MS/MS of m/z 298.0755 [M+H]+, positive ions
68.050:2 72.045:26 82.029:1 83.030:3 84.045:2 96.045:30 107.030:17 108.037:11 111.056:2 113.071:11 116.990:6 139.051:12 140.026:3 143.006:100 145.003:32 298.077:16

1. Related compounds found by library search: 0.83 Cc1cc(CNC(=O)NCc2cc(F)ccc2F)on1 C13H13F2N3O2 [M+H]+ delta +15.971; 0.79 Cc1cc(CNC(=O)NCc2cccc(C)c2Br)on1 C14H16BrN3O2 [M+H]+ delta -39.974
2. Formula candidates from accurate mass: C13H13ClFN3O2 (+0.6 ppm), C11H18ClFNO3P (-4.9 ppm), C6H15F3N3O5P (-6.5 ppm), C8H16ClN5O3S (+6.7 ppm); 43 CHNOPSFCl formulas within 10 ppm
3. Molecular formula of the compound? C13H13ClFN3O2
4. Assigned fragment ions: 143.006 C7H5ClF+; 139.051 C6H7N2O2+; 107.030 C7H4F+; 96.045 C5H6NO+; 72.045 C3H6NO+
5. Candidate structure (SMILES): Cc1cc(CNC(=O)NCc2ccc(F)c(Cl)c2)on1
6. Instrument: Bruker timsTOF Pro 2
7. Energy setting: 20/40/60 eV combined
8. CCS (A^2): 165.6
